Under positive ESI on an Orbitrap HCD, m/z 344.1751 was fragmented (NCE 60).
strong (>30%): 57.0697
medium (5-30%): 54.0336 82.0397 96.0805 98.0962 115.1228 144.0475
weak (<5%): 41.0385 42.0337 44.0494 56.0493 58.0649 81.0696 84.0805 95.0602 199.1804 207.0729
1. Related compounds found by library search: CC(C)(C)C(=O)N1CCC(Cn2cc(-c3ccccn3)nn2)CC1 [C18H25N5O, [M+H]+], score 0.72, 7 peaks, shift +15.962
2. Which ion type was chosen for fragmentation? [M+H]+
3. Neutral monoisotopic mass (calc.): 343.1678
4. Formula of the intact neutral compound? C14H25N5O3S
5. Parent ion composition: C14H26N5O3S+
6. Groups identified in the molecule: amide, sulfonamide, piperidine
7. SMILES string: c1(S(=O)(=O)N2CCCC(CNC(=O)C(C)(C)C)C2)cnnn1C
